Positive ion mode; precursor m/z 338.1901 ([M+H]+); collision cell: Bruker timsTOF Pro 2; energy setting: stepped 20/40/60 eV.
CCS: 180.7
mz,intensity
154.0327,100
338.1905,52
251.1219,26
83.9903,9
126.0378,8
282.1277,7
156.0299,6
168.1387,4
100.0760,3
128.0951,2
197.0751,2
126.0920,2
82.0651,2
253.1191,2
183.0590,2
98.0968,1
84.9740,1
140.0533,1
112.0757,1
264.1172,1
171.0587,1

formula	C17H27N3O2S
rdbe	6
smiles	CCC1CN(C(=O)c2csc(C(C)C)n2)CC1N1CCOCC1
